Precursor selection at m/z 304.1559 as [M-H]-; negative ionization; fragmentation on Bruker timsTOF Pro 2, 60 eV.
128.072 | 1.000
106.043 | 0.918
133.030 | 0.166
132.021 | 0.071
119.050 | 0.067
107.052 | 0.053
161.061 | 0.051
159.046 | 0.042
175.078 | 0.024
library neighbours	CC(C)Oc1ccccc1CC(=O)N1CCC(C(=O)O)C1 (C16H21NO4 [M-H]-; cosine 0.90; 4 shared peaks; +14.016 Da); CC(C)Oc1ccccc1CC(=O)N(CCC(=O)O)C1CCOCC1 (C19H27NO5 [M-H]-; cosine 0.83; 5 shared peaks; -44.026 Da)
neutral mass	305.1627
candidate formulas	C17H23NO4 (+1.5 ppm), C15H25F2NOS (+2.2 ppm), C11H24N5O3P (+4.9 ppm), C15H28FNS2 (-5.1 ppm), C10H20FN7O3 (+6.6 ppm); 18 CHNOPSFCl formulas within 10 ppm
formula	C17H23NO4
rdbe	7
smiles	CC(C)Oc1cccc(CC(=O)N2CCC(C(=O)O)CC2)c1
